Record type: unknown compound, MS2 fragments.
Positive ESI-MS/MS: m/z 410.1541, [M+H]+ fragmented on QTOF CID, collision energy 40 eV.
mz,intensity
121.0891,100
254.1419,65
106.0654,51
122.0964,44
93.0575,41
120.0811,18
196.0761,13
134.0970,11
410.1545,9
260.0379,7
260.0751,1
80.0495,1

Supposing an [M+H]+ ion, M works out to 410.1541 - 1.0073 = 409.1468 Da.
Candidate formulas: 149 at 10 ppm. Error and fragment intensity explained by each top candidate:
C15H23N9OS2 +0.3 ppm, 100%
C20H17F2N7O +1.4 ppm, 100%
C22H23N3O3S +2.0 ppm, 100%
C14H19N9O6 +2.4 ppm, 100%
Coverage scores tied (C22H23N3O3S, C14H19N9O6); formula set to C22H23N3O3S (+2.0 ppm, RDBE 13).
Fragment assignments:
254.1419 C16H18N2O+, loss of C6H6NO2S
122.0964 C8H12N+, loss of C14H12N2O3S
121.0891 C8H11N+, loss of C14H13N2O3S
106.0654 C7H8N+, loss of C15H16N2O3S
93.0575 C6H7N+, loss of C16H17N2O3S
With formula C22H23N3O3S, the structure that explains the spectrum is CC(C)(CNC(=O)c1ccc(S(=O)(=O)Nc2ccccc2)cc1)c1ccncc1.
